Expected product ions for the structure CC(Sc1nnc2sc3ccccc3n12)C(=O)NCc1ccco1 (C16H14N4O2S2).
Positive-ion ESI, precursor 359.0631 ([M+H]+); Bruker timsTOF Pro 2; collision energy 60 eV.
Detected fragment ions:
Big peaks (>30%)	81.034 [C5H5O+]	149.018	165.979
Mid-size peaks (5-30%)	102.034	105.045	108.003	122.006 [C6H4NS+]	175.032	176.029 [C8H6N3S+]	177.978	191.982	192.989	234.016 [C10H8N3S2+]
Small peaks (<5%)	95.049	134.006	135.014
CCS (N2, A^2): 182.5
